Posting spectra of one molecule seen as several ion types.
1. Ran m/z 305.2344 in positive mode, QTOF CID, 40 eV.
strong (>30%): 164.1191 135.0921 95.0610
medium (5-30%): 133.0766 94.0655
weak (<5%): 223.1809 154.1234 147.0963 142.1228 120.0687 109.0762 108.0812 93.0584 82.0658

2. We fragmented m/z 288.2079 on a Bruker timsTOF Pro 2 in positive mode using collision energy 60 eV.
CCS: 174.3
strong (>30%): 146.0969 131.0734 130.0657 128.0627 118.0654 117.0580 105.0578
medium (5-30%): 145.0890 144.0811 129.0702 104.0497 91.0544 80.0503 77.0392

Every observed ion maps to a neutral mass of 287.2006 from 305.2344 as [M+NH4]+, 287.2006 from 288.2079 as [M+H]+.
Formula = C17H25N3O
Fragments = from the [M+H]+ precursor, 146.0969 C10H12N+; 131.0734 C9H9N+; 130.0657 C9H8N+; 117.0580 C8H7N+; 105.0578 C7H7N+
Smiles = CN1CCC(CNC(=O)c2cc(C3CC3)[nH]c2C2CC2)C1
